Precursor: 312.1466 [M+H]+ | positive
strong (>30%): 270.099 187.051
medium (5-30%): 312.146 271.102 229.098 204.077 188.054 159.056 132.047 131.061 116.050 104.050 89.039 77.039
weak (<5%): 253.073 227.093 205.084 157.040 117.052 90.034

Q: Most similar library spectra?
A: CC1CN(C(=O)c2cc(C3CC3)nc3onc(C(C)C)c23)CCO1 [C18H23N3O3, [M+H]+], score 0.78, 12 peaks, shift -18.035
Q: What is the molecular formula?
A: C16H17N5O2
Q: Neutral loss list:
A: C3H6 (propene) to 270.099
Q: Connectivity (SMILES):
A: CC(C)c1noc2nc(C3CC3)cc(C(=O)Nc3cc[nH]n3)c12
Q: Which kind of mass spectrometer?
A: Bruker timsTOF Pro 2
Q: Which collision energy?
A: stepped 20/40/60 eV
Q: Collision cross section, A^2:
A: 172.7
